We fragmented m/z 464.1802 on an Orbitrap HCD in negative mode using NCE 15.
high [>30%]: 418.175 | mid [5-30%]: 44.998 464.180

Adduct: [M+HCOO]-
Formula: C22H24F3N3O2
Fragments: 418.175 C22H23F3N3O2-
Neutral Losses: CH2O2 (formic acid from the adduct) to 418.175
Groups: amide; urea; benzene ring; piperidine; trifluoromethyl
Smiles: c1(C2CCCN(C(=O)NC)C2)cccc(C(=O)NCc2ccc(C(F)(F)F)cc2)c1
Name: N-METHYL-3-[3-({[4-(TRIFLUOROMETHYL)PHENYL]METHYL}CARBAMOYL)PHENYL]PIPERIDINE-1-CARBOXAMIDE
